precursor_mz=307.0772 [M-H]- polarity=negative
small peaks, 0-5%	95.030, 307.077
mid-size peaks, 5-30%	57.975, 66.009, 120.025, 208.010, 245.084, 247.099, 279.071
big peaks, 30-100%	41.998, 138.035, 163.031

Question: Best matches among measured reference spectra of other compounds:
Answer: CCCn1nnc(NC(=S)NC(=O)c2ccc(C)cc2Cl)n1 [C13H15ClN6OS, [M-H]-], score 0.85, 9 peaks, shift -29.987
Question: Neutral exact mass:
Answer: 308.0856
Question: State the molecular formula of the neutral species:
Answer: C12H13FN6OS
Question: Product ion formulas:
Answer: 120.025 C7H3FN-, 57.975 CNS-, 41.998 CNO-
Question: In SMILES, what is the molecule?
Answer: CCCn1nnc(NC(=S)NC(=O)c2ccc(F)cc2)n1
Question: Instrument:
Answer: Orbitrap ID-X
Question: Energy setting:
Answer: merged NCE 15/20/60
